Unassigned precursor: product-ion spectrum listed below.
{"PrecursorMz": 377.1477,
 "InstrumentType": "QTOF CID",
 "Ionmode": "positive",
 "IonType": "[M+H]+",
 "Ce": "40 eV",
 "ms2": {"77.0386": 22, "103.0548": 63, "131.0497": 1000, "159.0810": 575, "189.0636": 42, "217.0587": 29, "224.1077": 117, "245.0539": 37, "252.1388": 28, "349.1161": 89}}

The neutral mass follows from [M+H]+ as 377.1477 - 1.0073 = 376.1404 Da.
Accurate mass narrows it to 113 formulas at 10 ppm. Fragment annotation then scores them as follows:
C15H17FN8O3 -0.9 ppm, 100%
C20H19F3N2O2 +1.5 ppm, 100%
C18H16N8O2 +2.1 ppm, 100%
C16H21N6O3P -2.3 ppm, 100%
C14H21FN4O7 +2.6 ppm, 100%
Spectrum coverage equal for C20H19F3N2O2 and C18H16N8O2. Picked C20H19F3N2O2, +1.5 ppm, RDBE 11.
So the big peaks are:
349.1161 C18H16F3N2O2+, loss of ethylene (C2H4)
245.0539 C10H8F3N2O2+, loss of C10H12
189.0636 C8H8F3N2+, loss of C12H12O2
103.0548 C8H7+, loss of C12H13F3N2O2
Fragment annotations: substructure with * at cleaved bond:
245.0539 *C(=O)Nc1ccc(C(=O)NCC(F)(F)F)cc1
Best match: O=C(NCC(F)(F)F)c1ccc(NC(=O)c2ccc(C3CCC3)cc2)cc1 [C20H19F3N2O2]
Alternative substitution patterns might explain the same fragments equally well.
